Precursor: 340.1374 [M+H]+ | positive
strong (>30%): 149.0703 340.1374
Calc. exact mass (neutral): 339.1307
Neutral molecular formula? C15H16F3N5O
Exercise: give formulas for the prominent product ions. 149.0703 C8H9N2O+
Molecular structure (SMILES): Cc1cc(NC(=O)N2CCn3nc(C(F)(F)F)cc3C2)cc(C)n1
Instrument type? Orbitrap ID-X
Energy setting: 20% (normalized)
